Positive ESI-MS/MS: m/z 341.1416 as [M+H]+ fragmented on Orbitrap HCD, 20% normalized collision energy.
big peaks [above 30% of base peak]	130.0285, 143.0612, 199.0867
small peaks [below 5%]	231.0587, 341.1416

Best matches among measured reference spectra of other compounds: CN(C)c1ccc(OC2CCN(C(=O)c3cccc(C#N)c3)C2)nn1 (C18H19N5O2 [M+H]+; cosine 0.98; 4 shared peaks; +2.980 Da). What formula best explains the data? C18H17FN4O2. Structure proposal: O=C(c1cccc(C#N)c1)N1CCC(Oc2ncnc(CC)c2F)C1.
